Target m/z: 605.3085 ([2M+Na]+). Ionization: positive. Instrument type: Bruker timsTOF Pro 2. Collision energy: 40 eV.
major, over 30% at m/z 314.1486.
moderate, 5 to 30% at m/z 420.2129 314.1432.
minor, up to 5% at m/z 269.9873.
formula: C15H21N3O3
precursor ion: C30H42N6NaO6+
fragments: 314.1486 C15H21N3NaO3+
